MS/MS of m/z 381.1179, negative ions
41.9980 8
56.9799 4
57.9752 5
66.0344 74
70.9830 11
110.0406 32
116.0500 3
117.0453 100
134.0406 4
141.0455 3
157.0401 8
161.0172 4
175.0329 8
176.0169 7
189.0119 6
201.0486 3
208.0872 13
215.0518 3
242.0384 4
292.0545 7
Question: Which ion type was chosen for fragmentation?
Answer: [M-H]-
Question: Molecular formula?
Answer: C20H19FN4OS
Question: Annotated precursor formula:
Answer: C20H18FN4OS-
Question: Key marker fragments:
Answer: 41.9980 = cyanate
Question: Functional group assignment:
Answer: amide, aniline nitrogen, benzene ring, piperazine, thiazole, aryl fluoride
Question: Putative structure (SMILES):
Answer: O=C(c1csc(Nc2ccccc2)n1)N1CCN(c2ccccc2F)CC1
Question: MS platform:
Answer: Orbitrap ID-X
Question: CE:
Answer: NCE 60%
